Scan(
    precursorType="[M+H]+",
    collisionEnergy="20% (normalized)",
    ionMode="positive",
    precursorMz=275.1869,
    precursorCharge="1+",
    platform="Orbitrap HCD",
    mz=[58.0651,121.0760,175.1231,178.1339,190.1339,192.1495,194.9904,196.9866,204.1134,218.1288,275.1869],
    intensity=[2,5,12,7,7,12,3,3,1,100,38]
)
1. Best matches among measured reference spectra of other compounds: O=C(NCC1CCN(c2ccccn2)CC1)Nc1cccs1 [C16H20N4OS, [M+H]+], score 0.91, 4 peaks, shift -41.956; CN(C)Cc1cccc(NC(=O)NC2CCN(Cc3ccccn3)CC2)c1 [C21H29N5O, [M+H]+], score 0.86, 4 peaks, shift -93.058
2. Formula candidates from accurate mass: C15H22N4O (+1.0 ppm), C15H30S2 (+2.7 ppm), C12H23FN4O2 (-3.2 ppm)
3. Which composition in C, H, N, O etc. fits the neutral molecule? C15H22N4O
4. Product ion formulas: 218.1288 C12H16N3O+, 192.1495 C11H18N3+, 190.1339 C11H16N3+, 178.1339 C10H16N3+, 175.1231 C11H15N2+
5. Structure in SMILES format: Cc1cccc(N2CCC(NC(=O)NC3CC3)CC2)n1
